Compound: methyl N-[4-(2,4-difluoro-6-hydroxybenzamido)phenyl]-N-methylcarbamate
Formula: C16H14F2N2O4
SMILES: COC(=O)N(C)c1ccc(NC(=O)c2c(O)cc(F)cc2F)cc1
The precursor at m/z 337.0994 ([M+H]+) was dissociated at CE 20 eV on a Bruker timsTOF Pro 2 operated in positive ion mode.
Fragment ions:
121.077|41
149.072|24
157.011|3
181.098|37
277.079|27
305.074|80
337.101|100
CCS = 180.8
